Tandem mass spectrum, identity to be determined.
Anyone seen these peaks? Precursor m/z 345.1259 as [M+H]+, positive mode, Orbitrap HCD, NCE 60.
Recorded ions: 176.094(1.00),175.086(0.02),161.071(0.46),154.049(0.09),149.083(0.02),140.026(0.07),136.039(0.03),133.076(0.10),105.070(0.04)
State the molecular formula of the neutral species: C18H20N2O3S. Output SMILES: Cc1cccc(CS(=O)(=O)Nc2ccc3c(c2)CCC(=O)N3C)c1.
